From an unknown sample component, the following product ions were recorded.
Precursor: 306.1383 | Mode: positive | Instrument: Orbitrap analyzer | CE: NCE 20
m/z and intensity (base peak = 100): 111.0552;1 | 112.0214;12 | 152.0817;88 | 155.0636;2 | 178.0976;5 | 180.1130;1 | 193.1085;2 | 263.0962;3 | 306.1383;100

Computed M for [M+H]+: 306.1383 - 1.0073 = 305.1310
Formula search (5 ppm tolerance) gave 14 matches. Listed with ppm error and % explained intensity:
C14H19N5OS 0.0 ppm, 100%
C12H21FN3O3P +1.9 ppm, 87%
C11H20FN5O2S -3.8 ppm, 97%
C14H19N5OS was retained as the molecular formula: 0.0 ppm, RDBE 8, best fragment agreement.
Fragment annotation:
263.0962 C12H15N4OS+, loss of C2H5N
178.0976 C9H12N3O+, loss of C5H8N2S
152.0817 C7H10N3O+, loss of C7H10N2S
112.0214 C5H6NS+, loss of C9H14N4O
Best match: COc1cc(N2CCN(Cc3csc(C)n3)CC2)ncn1 [C14H19N5OS]
